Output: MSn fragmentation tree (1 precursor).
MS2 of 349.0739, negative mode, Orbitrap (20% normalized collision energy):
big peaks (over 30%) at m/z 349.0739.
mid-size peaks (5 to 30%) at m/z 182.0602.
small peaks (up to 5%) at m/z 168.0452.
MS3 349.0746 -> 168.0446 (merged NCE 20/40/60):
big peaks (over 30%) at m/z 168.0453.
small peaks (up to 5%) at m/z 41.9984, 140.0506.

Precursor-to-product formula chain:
C20H14ClN2O2- -(C9H8ClNO)-> C11H6NO-
Which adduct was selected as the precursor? [M-H]-
Neutral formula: C20H15ClN2O2
Can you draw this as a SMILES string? Cc1cc(Cl)ccc1NC(=O)CN1C(=O)c2cccc3cccc1c23
